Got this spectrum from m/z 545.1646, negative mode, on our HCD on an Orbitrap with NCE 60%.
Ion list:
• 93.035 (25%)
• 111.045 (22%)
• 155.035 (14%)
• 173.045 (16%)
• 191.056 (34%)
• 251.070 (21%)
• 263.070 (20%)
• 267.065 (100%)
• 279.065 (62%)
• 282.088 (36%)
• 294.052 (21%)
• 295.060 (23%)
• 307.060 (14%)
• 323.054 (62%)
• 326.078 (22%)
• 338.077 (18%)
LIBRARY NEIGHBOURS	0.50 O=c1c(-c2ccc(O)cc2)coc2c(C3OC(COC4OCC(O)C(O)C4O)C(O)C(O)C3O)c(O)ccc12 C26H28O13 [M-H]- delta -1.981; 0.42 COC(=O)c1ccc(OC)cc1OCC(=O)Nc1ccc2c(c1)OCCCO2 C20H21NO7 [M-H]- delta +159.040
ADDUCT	[M-H]-
FORMULA	C27H30O12
PRECURSOR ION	C27H29O12-
FRAGMENTS	282.088 C17H14O4-; 279.065 C17H11O4-; 267.065 C16H11O4-; 191.056 C7H11O6-; 93.035 C6H5O-
CLASS	Phenylpropanoids and polyketides > 2-arylbenzofuran flavonoids
SMILES	O1c2c(OC)cc(C=CC(=O)OC3CC(O)(C(=O)O)CC(O)C3O)cc2C(CO)C1c1ccc(O)c(OC)c1
